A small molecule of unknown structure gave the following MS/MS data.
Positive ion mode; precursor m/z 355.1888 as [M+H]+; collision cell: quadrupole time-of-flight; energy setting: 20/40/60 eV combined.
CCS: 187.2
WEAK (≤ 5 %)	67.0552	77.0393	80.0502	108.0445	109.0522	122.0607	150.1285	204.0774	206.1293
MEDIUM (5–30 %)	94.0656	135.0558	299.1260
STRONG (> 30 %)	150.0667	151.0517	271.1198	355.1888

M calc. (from [M+H]+): 355.1888 - 1.0073 = 354.1815 Da
There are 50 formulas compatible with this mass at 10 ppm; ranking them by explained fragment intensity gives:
C18H22N6O2 +3.1 ppm, 100%
C13H23ClN10 +5.5 ppm, 100%
C17H26N2O6 +6.9 ppm, 100%
Explained-intensity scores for C18H22N6O2 and C13H23ClN10 are indistinguishable; the molecular formula is C18H22N6O2 (+3.1 ppm, RDBE 11).
Major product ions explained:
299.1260 C14H15N6O2+, loss of butene (C4H8)
150.0667 C7H8N3O+, loss of C11H15N3O
Substructures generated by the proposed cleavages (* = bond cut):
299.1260 *n1nnc2c1CC(c1nc(-c3ccn(C)c(=O)c3)no1)CC2
Formula C18H22N6O2 - structure n1(C)ccc(-c2noc(C3CCc4nnn(CC(C)C)c4C3)n2)cc1=O.
